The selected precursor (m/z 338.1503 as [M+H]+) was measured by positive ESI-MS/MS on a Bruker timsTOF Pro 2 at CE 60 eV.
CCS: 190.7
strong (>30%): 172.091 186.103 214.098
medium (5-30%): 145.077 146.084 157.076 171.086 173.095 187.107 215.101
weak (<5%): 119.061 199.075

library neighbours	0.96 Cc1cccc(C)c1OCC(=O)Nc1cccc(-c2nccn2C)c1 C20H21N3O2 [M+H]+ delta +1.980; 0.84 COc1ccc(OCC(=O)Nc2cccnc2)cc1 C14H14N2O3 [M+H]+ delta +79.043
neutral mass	337.1426
candidate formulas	C19H19N3O3 (+1.1 ppm), C12H25ClN5O2P (-1.2 ppm), C13H20N7O2P (+4.2 ppm), C12H16FN9O2 (+5.7 ppm), C16H23N3O3S (-8.9 ppm); 50 CHNOPSFCl formulas within 10 ppm
formula	C19H19N3O3
fragments	214.098 C12H12N3O+, 186.103 C11H12N3+, 157.076 C10H9N2+, 145.077 C9H9N2+
smiles	COc1ccc(OCC(=O)Nc2cccc(-c3nccn3C)c2)cc1
